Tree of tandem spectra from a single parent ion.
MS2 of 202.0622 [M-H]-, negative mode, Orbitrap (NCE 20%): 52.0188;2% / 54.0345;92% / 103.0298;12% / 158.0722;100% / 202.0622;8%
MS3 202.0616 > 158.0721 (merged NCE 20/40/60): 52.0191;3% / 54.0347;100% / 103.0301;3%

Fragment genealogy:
C10H8N3O2- -(CO2)-> C9H8N3-
{"formula": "C10H9N3O2", "smiles": "Cn1nc(-c2ccncc2)cc1C(=O)O"}
